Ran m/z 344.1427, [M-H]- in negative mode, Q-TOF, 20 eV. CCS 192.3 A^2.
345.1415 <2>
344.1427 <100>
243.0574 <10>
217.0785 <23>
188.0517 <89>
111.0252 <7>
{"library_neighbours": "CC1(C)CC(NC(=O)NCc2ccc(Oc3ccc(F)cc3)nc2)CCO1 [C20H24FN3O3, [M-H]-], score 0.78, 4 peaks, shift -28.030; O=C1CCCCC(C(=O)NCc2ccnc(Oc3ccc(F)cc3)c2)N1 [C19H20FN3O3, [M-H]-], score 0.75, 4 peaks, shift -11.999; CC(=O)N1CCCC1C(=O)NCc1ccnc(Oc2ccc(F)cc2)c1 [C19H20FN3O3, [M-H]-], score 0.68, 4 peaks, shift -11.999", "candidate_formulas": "C12H26Cl2FN5O (+0.4 ppm), C15H27ClF3NS (-1.5 ppm), C18H20FN3O3 (+3.2 ppm), C15H24ClF4NO (+5.0 ppm), C13H18F3N7O (-7.3 ppm); 58 CHNOPSFCl formulas within 10 ppm", "formula": "C18H20FN3O3", "precursor_ion": "C18H19FN3O3-", "smiles": "O=C(NCc1ccc(Oc2ccc(F)cc2)nc1)NCC1CCOC1"}
